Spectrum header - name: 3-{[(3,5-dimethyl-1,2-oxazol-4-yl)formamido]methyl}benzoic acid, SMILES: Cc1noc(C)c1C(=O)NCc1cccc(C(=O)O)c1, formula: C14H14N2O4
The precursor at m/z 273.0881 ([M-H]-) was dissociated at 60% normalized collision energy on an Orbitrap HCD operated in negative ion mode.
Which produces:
[41.0028, 14] "C2HO-" / [41.9981, 100] "CNO-" / [55.0184, 61] / [65.9980, 71] / [69.0340, 51] / [81.0215, 16] "C4H3NO-" / [82.0293, 37] "C4H4NO-" / [94.0292, 14] "C5H4NO-" / [96.0449, 89] "C5H6NO-" / [123.0195, 34] "C5H3N2O2-" / [138.0427, 12] "C6H6N2O2-" / [141.0299, 14]
